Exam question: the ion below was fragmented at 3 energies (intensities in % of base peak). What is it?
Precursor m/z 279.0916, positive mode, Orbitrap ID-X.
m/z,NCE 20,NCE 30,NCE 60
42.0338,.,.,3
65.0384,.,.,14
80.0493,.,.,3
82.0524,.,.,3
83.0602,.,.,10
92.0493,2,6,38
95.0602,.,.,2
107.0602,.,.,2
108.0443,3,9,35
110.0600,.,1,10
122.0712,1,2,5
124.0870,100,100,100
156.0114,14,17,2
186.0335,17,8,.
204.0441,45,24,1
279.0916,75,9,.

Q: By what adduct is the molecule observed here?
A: [M+H]+
Q: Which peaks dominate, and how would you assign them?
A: 186.0335 C6H8N3O2S+, 156.0114 C6H6NO2S+, 124.0870 C6H10N3+, 92.0493 C6H6N+
Q: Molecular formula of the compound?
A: C12H14N4O2S
Q: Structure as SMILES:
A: Cc1cc(NS(=O)(=O)c2ccc(N)cc2)nc(C)n1
Q: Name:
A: Sulfisomidine
